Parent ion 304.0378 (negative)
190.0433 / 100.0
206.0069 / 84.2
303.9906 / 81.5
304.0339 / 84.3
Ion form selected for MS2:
[M-H]-
What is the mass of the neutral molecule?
305.0455
What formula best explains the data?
C15H12ClNO4
Please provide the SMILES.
O=C(O)c1cc(NCc2ccc3c(c2)OCO3)ccc1Cl
Which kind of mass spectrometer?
Orbitrap ID-X
Which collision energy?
NCE 15
